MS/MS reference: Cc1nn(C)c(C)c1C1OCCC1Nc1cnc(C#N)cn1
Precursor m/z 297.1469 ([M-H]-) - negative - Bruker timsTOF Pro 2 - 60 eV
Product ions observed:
big peaks [>30%]: 92.026 [C4H2N3-] 109.077 [C6H9N2-] 117.021 [C5HN4-] 118.041 [C6H4N3-] 119.037 [C5H3N4-]
mid-size peaks [5-30%]: 90.010 [C4N3-] 104.026 [C5H2N3-] 116.025 [C6H2N3-]
Ion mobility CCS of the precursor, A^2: 173.7
